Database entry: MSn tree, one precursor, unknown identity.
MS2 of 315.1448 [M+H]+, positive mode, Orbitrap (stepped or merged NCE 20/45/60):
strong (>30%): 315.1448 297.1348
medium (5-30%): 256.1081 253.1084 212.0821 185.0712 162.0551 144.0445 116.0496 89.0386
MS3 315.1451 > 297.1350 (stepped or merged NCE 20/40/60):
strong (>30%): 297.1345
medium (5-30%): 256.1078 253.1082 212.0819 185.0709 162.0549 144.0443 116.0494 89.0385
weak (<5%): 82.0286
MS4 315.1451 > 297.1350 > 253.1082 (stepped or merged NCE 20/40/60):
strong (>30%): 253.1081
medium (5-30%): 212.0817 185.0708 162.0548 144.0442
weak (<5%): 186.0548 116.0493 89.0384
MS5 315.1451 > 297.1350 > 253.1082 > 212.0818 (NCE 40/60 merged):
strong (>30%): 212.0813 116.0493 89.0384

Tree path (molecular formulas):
C16H19N4O3+ -(H2O)-> C16H17N4O2+ -(C2H4O)-> C14H13N4O+ -(C2H3N)-> C12H10N3O+
{"formula": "C16H18N4O3", "smiles": "Cc1cc(Nc2ccccc2C(=O)O)nc(N2CCOCC2)n1"}
